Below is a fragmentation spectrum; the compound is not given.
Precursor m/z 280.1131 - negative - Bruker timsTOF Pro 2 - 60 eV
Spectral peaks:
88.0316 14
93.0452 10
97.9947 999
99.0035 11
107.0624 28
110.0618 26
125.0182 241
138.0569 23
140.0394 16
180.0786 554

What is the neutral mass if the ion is [M-H]-? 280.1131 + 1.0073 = 281.1204 Da.
formula_candidates=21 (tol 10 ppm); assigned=C13H19N3O2S; error=+2.1 ppm; rdbe=6
Assigned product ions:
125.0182 C5H5N2S-, loss of C8H13NO2
97.9947 C3H2N2S-, loss of C10H16NO2
Confirmed: CC1CC(=O)NC(C(=O)Nc2ncc(C(C)C)s2)C1 (C13H19N3O2S).
